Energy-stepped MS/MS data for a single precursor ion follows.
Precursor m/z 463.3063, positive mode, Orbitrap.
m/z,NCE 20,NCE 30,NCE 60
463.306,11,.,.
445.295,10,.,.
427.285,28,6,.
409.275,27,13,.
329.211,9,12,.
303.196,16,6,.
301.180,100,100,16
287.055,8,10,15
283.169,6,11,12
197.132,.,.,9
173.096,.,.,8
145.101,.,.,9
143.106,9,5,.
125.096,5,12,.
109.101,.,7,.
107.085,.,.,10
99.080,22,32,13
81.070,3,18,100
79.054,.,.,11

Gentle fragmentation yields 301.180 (C19H25O3+) as the main ion, while stronger fragmentation makes 81.070 (C6H9+) the main ion.
- What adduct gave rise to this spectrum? [M+H-H2O]+
- What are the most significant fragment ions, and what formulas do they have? 445.295 C27H41O5+, 427.285 C27H39O4+, 409.275 C27H37O3+, 329.211 C21H29O3+, 303.196 C19H27O3+, 301.180 C19H25O3+, 283.169 C19H23O2+, 125.096 C8H13O+
- So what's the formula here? C27H44O7
- Into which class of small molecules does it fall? Steroids and steroid derivatives / Bile acids, alcohols and derivatives
- NP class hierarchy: Terpenoids / Steroids / Ecdysteroids
- What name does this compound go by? 20-HYDROXYECDYSONE
- Compound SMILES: CC(C)(O)CCC(O)C(C)(O)C1CCC2(O)C3=CC(=O)C4CC(O)C(O)CC4(C)C3CCC12C
